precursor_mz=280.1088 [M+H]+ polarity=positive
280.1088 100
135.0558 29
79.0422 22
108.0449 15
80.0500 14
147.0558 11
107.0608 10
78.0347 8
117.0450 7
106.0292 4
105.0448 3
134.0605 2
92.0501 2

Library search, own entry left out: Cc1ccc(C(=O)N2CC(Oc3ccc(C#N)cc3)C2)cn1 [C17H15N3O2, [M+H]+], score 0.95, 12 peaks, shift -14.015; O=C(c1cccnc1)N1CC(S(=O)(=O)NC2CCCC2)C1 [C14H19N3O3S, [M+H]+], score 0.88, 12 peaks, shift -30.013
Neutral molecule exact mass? 279.1008
Formula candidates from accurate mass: C9H13N9S (+0.2 ppm), C16H13N3O2 (+2.7 ppm), C10H15F2N3O4 (-5.5 ppm); 25 CHNOPSFCl formulas within 10 ppm
State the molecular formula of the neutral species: C16H13N3O2
Main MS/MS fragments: 147.0558 C8H7N2O+, 135.0558 C7H7N2O+, 117.0450 C7H5N2+, 108.0449 C6H6NO+, 107.0608 C6H7N2+, 80.0500 C5H6N+, 79.0422 C5H5N+, 78.0347 C5H4N+
Structure, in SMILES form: N#Cc1ccc(OC2CN(C(=O)c3cccnc3)C2)cc1
Which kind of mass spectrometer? Bruker timsTOF Pro 2
CE: 20/40/60 eV combined
Collision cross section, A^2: 174.6
